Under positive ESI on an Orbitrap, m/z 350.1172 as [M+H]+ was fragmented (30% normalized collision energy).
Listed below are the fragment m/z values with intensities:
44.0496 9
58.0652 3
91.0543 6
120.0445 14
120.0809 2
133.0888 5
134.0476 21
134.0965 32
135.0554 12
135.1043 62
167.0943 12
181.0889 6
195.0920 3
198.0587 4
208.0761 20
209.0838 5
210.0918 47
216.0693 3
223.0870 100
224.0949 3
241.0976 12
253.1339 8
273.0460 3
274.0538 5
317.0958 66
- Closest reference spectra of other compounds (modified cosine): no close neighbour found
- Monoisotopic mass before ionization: 349.1096
- Formula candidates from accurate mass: C16H19N3O4S (+0.8 ppm), C11H26Cl2N3O3P (+3.0 ppm), C10H20N7O3PS (+3.8 ppm), C14H24NO5PS (-3.9 ppm); 46 CHNOPSFCl formulas within 5 ppm
- Which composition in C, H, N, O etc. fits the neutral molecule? C16H19N3O4S
- What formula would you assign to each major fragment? 317.0958 C16H17N2O3S+, 135.1043 C9H13N+, 135.0554 C7H7N2O+, 134.0965 C9H12N+, 134.0476 C7H6N2O+, 120.0445 C7H6NO+, 91.0543 C7H7+, 44.0496 C2H6N+
- Which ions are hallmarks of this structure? 91.0543 = benzyl/tropylium; 58.0652 = dimethyliminium
- Is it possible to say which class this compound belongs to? Benzene and substituted derivatives / Benzenesulfonamides
- Report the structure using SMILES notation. CN(C)Cc1ccc(S(=O)(=O)n2ccc(C=CC(=O)NO)c2)cc1
- Exam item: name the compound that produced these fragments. Resminostat
